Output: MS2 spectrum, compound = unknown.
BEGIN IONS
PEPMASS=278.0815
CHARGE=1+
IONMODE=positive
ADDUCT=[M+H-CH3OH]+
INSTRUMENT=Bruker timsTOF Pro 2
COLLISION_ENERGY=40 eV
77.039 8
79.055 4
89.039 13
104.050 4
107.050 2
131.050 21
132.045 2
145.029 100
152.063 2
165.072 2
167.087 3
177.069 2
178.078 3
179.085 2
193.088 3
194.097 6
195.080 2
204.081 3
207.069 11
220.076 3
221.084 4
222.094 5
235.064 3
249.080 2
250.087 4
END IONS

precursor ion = C17H12NO3+
fragments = 250.087 C16H12NO2+, 222.094 C15H12NO+, 207.069 C14H9NO+, 194.097 C14H12N+, 145.029 C9H5O2+, 131.050 C9H7O+, 89.039 C7H5+, 77.039 C6H5+
neutral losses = CO (carbon monoxide) to 250.087
diagnostic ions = 77.039 = phenyl
formula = C18H15NO4
rdbe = 12
groups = ester, amide, methoxy, benzene ring, furan
smiles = COC(=O)c1ccc(C)c(NC(=O)c2cc3ccccc3o2)c1
